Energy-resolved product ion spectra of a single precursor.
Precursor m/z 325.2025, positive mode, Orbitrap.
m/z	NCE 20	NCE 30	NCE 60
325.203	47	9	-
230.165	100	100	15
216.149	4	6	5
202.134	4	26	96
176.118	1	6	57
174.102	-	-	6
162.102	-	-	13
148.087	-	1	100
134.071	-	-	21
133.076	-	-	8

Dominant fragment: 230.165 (C14H20N3+) at low energy, 148.087 (C8H10N3+) at high energy.
Question: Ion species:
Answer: [M+H]+
Question: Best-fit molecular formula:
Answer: C19H24N4O
Question: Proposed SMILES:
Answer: c1cc(OCC2CCCN(c3cc(C4CCC4)ncn3)C2)ccn1
